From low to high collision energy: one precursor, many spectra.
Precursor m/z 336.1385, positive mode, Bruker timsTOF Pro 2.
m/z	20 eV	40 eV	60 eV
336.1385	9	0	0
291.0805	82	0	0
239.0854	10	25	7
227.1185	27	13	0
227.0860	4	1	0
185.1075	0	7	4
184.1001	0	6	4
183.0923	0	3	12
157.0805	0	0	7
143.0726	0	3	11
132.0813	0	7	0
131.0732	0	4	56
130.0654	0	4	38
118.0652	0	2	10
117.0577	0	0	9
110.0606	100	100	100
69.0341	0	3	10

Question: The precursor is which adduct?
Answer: [M+H]+
Question: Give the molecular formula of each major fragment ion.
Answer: 291.0805 C14H15N2O3S+; 239.0854 C11H15N2O2S+; 227.1185 C14H15N2O+; 183.0923 C12H11N2+; 131.0732 C9H9N+; 130.0654 C9H8N+; 118.0652 C8H8N+; 110.0606 C6H8NO+
Question: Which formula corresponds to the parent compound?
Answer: C16H21N3O3S
Question: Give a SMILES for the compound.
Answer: CCNS(=O)(=O)c1ccc2c(c1)N(Cc1nc(C)c(C)o1)CC2
